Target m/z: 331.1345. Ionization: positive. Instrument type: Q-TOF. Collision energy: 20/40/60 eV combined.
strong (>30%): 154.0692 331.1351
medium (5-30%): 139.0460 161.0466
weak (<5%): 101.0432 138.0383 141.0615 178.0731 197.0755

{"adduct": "[M+H]+", "neutral_mass": "330.1263", "formula": "C15H18N6OS", "fragments": "161.0466 C7H5N4O+, 154.0692 C8H12NS+, 139.0460 C7H9NS+", "smiles": "CCc1nc(CCNC(=O)c2nc3nccc(C)n3n2)sc1C"}
